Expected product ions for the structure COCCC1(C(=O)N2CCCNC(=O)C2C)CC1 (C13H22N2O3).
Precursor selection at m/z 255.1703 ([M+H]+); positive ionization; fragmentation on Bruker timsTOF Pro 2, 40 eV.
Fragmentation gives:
85.066 100 C5H9O+
67.055 27 C5H7+
95.050 24 C6H7O+
124.076 19 C7H10NO+
84.082 13 C5H10N+
127.076 12 C7H11O2+
138.092 9 C8H12NO+
152.108 8 C9H14NO+
77.040 8 C6H5+
96.082 5 C6H10N+
179.119 5 C10H15N2O+
65.039 4 C5H5+
CCS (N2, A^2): 155.8
